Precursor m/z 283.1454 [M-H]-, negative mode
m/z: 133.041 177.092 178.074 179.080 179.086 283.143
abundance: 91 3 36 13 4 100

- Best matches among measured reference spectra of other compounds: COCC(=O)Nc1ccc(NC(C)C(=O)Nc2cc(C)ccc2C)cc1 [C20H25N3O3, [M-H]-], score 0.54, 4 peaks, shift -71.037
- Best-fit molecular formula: C17H20N2O2
- Major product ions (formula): 179.086 C14H11-, 178.074 C9H10N2O2-, 133.041 C7H5N2O-
- Enter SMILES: COCC(=O)Nc1ccccc1NCc1ccccc1C
- Instrument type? Bruker timsTOF Pro 2
- CE: 20 eV
- Collision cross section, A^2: 172.6
